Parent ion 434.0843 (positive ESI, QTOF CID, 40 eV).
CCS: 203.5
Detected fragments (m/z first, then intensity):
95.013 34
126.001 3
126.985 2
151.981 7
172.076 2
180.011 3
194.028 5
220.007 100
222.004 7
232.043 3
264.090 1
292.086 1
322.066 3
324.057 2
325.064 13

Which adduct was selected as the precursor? [M+H]+
Which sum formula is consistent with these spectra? C19H19N3O5S2
Structural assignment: Cc1ccc(S(=O)(=O)N(C)C)cc1NC(=O)c1ccc(NC(=O)c2ccco2)s1
